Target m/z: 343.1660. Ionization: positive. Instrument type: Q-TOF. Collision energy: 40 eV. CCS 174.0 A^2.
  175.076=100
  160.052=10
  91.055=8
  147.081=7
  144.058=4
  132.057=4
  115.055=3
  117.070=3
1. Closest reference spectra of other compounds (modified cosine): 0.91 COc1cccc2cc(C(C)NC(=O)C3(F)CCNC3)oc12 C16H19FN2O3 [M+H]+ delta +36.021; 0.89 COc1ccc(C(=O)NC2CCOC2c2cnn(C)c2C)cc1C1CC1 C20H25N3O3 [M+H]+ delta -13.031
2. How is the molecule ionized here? [M+H]+
3. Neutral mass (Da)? 342.1580
4. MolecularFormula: C19H22N2O4
5. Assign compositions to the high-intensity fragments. 175.076 C11H11O2+; 160.052 C10H8O2+; 147.081 C10H11O+; 144.058 C10H8O+; 91.055 C7H7+
6. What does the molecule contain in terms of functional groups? amide, lactam, methoxy, benzene ring, furan
7. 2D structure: COc1cccc2cc(C(C)NC(=O)C3CC(=O)N(C4CC4)C3)oc12
